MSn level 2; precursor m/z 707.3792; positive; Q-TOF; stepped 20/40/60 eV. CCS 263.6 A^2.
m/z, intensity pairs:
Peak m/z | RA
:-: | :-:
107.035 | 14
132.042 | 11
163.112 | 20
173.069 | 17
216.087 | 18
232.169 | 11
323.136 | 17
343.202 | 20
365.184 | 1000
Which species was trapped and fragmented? [2M+Na]+
Molecular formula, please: C20H26N2O3
In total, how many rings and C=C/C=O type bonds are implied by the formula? 9
Which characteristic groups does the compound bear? amide, benzene ring, pyrrolidine
Which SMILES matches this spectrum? Cc1ccc(C(C)C)c(OCC(=O)N2CCCC2c2cc(C)on2)c1
Chemical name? 1-[2-(5-methyl-1,2-oxazol-3-yl)pyrrolidin-1-yl]-2-[5-methyl-2-(propan-2-yl)phenoxy]ethan-1-one
